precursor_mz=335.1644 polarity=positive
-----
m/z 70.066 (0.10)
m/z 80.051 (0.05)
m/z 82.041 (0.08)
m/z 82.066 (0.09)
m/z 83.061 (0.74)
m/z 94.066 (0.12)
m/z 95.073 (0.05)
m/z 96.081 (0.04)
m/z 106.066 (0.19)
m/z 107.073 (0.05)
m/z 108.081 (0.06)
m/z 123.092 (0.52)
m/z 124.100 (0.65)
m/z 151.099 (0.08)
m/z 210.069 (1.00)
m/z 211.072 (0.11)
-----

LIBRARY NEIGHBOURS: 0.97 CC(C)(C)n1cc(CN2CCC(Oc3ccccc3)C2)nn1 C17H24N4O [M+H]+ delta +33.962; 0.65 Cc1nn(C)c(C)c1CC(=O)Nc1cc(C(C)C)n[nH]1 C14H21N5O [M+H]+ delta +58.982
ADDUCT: [M+H]+
CANDIDATE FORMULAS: C17H23ClN4O (+3.2 ppm), C15H19FN6O2 (+5.3 ppm), C9H24F2N6O3S (-8.2 ppm), C10H19F5N6O (+9.2 ppm), C12H25F3N2O3S (+10.0 ppm); 46 CHNOPSFCl formulas within 10 ppm
FORMULA: C17H23ClN4O
SMILES: CC(C)(C)n1cc(CN2CCC(Oc3ccccc3Cl)C2)nn1
NAME: 1-tert-butyl-4-{[3-(2-chlorophenoxy)pyrrolidin-1-yl]methyl}-1H-1,2,3-triazole
INSTRUMENT: Bruker timsTOF Pro 2
COLLISION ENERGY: 40 eV
CCS: 182.0
